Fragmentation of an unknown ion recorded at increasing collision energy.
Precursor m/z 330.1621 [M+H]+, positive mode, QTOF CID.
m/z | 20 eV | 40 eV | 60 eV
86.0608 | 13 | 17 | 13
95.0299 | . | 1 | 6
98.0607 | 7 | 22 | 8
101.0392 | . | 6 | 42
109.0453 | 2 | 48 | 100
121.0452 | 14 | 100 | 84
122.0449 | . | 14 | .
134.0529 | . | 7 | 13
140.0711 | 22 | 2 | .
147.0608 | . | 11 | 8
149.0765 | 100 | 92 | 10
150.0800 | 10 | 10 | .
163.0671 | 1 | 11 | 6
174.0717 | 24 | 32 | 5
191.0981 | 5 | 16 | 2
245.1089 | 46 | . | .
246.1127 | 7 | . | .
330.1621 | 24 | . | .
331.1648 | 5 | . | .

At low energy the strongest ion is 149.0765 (C10H10F+), but at high energy 109.0453 (C7H6F+) outgrows it.
FRAGMENTS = 245.1089 C14H14FN2O+; 191.0981 C11H12FN2+; 163.0671 C9H8FN2+; 149.0765 C10H10F+; 147.0608 C10H8F+; 134.0529 C9H7F+; 121.0452 C8H6F+; 109.0453 C7H6F+
FORMULA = C18H20FN3O2
SMILES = O=C1CCCN1CCc1nc(C2(c3ccc(F)cc3)CCC2)no1
